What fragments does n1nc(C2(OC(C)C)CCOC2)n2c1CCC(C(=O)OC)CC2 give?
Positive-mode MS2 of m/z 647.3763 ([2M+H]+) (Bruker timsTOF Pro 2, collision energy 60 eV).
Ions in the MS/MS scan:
| m/z | rel. int. | ion |
|---|---|---|
| 176.1191 | 3 | C10H14N3+ |
| 196.1090 | 42 | C9H14N3O2+ |
| 204.1135 | 4 | C11H14N3O+ |
| 222.1247 | 11 | C11H16N3O2+ |
| 232.1098 | 4 | C12H14N3O2+ |
| 236.1038 | 17 | C11H14N3O3+ |
| 236.1401 | 18 | C12H18N3O2+ |
| 264.1350 | 100 | C13H18N3O3+ |
| 282.1456 | 12 | C13H20N3O4+ |
| 324.1926 | 97 | C16H26N3O4+ |
Collision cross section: 262.2
